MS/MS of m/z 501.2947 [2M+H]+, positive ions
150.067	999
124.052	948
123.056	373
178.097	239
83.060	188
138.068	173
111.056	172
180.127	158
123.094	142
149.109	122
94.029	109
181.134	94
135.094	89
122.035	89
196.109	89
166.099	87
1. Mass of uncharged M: 250.1430
2. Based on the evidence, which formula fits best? C12H18N4O2
3. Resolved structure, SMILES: CCOc1cc(N2CC(NC3COC3)C2)ncn1
4. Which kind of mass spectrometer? Bruker timsTOF Pro 2
5. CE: 60 eV
6. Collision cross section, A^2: 216.6
